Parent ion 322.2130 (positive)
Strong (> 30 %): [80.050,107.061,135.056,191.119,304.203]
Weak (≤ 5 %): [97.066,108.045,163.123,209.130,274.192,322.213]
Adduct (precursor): [M+H]+
Exact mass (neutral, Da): 321.2052
Candidate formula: C17H27N3O3
Putative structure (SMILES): CCC(C)n1ncc(C(=O)NCC2(O)CCOCC2)c1C1CC1
MS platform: Bruker timsTOF Pro 2
CE: 20/40/60 eV combined
Collision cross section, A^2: 180.5
